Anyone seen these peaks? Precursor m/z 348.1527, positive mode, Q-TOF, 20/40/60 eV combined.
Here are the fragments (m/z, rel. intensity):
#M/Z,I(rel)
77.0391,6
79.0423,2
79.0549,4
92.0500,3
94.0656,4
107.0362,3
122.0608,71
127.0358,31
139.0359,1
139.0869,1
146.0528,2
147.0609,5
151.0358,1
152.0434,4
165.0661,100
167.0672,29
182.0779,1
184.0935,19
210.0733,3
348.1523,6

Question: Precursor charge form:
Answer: [M+H]+
Question: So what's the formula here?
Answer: C18H19F2N3O2
Question: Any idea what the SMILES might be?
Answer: COc1cccc(CNC(=O)N2CCCC2c2ccc(F)c(F)c2)n1
